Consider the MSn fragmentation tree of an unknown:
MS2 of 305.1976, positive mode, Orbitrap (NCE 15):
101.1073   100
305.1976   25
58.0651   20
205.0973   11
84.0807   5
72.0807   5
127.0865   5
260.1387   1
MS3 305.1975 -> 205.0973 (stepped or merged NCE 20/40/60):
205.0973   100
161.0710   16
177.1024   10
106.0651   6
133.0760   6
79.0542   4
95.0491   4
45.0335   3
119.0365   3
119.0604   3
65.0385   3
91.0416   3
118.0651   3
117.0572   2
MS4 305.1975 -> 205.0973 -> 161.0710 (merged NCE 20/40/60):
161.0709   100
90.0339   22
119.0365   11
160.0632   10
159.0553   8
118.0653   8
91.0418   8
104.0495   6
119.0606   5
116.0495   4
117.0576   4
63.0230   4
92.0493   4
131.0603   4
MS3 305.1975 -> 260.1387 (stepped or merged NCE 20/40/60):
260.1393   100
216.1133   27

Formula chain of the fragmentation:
C16H25N4O2+ -(C5H12N2)-> C11H13N2O2+ -(C2H4O)-> C9H9N2O+
C16H25N4O2+ -(C2H7N)-> C14H18N3O2+
ADDUCT: [M+H]+
FORMULA: C16H24N4O2
SMILES: CN(C)C1CN(C(=O)Nc2cccc(N3CCOCC3)c2)C1
